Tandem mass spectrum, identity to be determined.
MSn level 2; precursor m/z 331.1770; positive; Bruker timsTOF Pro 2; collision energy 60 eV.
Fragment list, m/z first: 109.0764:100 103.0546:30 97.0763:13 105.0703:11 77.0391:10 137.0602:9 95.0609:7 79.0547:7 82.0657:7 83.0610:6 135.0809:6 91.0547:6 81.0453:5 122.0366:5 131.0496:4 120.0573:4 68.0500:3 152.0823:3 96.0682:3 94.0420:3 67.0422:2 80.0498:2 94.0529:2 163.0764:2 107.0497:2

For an [M+H]+ ion, the uncharged species has mass 331.1770 - 1.0073 = 330.1697 Da.
Mass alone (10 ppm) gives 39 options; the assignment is C17H22N4O3, error +1.6 ppm, RDBE 9.
The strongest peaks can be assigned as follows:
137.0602 C8H9O2+, loss of C9H14N4O
109.0764 C6H9N2+, loss of C11H14N2O3
105.0703 C8H9+, loss of C9H14N4O3
103.0546 C8H7+, loss of C9H16N4O3
97.0763 C5H9N2+, loss of C12H14N2O3
95.0609 C5H7N2+, loss of C12H16N2O3
77.0391 C6H5+, loss of C11H18N4O3; phenyl
Explained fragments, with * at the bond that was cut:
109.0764 *CCc1ccnn1C
97.0763 *Cc1ccnn1C
95.0609 *Cc1ccnn1C
We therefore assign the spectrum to COc1cccc2c1OCC(NC(=O)NCCc1ccnn1C)C2, a compound of formula C17H22N4O3.
